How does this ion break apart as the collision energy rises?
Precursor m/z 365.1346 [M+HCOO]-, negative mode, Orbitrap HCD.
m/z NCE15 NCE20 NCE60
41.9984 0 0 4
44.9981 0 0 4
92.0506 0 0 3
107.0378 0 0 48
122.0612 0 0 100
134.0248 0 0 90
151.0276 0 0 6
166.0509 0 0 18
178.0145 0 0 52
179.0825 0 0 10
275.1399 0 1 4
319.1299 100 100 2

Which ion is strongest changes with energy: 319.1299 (C16H19N2O5-) at the low end, 122.0612 (C7H8NO-) at the high end.
fragments: 319.1299 C16H19N2O5-; 178.0145 C8H4NO4-; 166.0509 C8H8NO3-; 134.0248 C7H4NO2-; 122.0612 C7H8NO-; 107.0378 C6H5NO-
formula: C16H20N2O5
smiles: COc1cc(NC(=O)CN2CCCCCC2=O)ccc1C(=O)O
